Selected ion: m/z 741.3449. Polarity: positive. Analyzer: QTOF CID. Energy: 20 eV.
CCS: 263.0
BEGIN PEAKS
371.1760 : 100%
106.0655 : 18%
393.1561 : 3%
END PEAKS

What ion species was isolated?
[2M+H]+
Uncharged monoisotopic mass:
370.1681
From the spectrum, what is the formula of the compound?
C24H22N2O2
Note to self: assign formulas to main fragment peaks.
371.1760 C24H23N2O2+; 106.0655 C7H8N+
RDBE:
15
SMILES:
CC1C(=O)Nc2ccccc2CN1C(=O)C1CC1c1ccc2ccccc2c1
